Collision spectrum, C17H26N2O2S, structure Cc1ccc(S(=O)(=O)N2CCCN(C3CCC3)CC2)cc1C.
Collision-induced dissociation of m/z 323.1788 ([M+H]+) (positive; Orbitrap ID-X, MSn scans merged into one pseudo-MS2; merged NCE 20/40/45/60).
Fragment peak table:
> 269.1319/100
> 323.1785/63
> 99.0916/34
> 69.0446/27
> 98.0838/22
> 209.0599/13
> 113.1073/12
> 70.0650/10
> 55.0541/10
> 105.0697/10
> 83.0727/9
> 44.0495/9
